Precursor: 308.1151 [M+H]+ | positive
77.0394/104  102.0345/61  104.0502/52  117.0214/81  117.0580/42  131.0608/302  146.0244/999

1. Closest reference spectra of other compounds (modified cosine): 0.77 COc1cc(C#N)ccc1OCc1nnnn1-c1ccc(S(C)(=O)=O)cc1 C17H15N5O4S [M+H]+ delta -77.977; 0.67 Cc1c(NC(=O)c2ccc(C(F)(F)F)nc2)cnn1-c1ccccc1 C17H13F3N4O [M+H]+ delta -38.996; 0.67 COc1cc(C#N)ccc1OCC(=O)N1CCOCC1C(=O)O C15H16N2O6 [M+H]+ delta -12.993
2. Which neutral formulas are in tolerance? C9H19F2NO8 (-0.2 ppm), C16H13N5O2 (+2.9 ppm), C10H15F2N5O4 (-4.5 ppm), C10H21ClF3N3S (-6.0 ppm), C11H21F4NS2 (+8.7 ppm); 39 CHNOPSFCl formulas within 10 ppm
3. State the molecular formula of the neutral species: C16H13N5O2
4. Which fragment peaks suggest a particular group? 77.0394 = phenyl
5. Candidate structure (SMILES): c1ccccc1-n1nnnc1COc1ccc(C#N)cc1OC
6. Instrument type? Bruker timsTOF Pro 2
7. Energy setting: 60 eV
8. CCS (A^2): 173.7
